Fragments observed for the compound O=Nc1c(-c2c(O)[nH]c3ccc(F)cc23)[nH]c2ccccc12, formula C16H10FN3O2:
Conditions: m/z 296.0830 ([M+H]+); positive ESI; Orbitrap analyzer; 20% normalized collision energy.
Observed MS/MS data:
m_z = np.array([259.0739, 278.0725, 279.0803, 296.0832])
rel = np.array([22, 13, 40, 100])
